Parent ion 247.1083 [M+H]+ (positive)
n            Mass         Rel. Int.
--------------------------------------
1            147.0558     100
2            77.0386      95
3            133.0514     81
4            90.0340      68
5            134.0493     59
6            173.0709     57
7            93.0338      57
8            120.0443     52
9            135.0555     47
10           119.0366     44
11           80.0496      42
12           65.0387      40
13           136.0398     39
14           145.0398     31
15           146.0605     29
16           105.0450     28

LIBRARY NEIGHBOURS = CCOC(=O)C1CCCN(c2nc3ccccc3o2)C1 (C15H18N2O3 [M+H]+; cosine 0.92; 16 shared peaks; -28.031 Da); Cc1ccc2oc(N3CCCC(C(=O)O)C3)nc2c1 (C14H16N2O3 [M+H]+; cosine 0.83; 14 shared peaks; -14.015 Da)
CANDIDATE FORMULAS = C8H17F3N2OS (-1.4 ppm), C13H14N2O3 (+2.4 ppm), C8H14F4N2O2 (+7.7 ppm), C13H17ClF2 (+9.5 ppm); 16 CHNOPSFCl formulas within 10 ppm
FORMULA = C13H14N2O3
PRECURSOR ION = C13H15N2O3+
FRAGMENTS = 173.0709 C10H9N2O+, 147.0558 C8H7N2O+, 135.0555 C7H7N2O+, 134.0493 C7H6N2O+, 120.0443 C7H6NO+, 93.0338 C6H5O+, 90.0340 C6H4N+, 77.0386 C6H5+
DIAGNOSTIC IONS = 77.0386 = phenyl
NAME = 1-(1,3-benzoxazol-2-yl)piperidine-3-carboxylic acid
SMILES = O=C(O)C1CCCN(c2nc3ccccc3o2)C1
INSTRUMENT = Bruker timsTOF Pro 2
COLLISION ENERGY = 60 eV
CCS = 150.8
